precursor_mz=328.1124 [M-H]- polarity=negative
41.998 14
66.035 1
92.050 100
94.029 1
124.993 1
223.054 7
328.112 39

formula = C17H19N3O2S
rdbe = 10
smiles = O=C(NCCc1ccncc1)c1ccc(OC2CCSC2)nc1
instrument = Orbitrap ID-X, MSn scans merged into one pseudo-MS2
collision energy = stepped or merged NCE 20/30/40/60
